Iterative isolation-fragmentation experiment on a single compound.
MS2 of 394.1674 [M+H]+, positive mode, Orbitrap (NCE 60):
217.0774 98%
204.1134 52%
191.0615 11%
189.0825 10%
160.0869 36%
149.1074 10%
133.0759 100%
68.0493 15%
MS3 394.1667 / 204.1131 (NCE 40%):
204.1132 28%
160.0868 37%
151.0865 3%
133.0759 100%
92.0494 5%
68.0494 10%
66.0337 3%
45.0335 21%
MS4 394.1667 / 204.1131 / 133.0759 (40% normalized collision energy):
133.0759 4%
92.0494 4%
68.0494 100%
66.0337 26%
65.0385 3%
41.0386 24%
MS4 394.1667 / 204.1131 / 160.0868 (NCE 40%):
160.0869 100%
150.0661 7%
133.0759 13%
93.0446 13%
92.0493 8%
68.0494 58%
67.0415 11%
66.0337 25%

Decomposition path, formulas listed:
C21H21FN5O2+, minus C10H7FN2O gives C11H14N3O+, minus C3H5NO gives C8H9N2+
C21H21FN5O2+, minus C10H7FN2O gives C11H14N3O+, minus C2H4O gives C9H10N3+
1. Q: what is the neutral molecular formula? C21H20FN5O2
2. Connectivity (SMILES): Cc1cc(C(=O)NCCn2nc(-c3ccc(F)cc3)ccc2=O)nc(C2CC2)n1
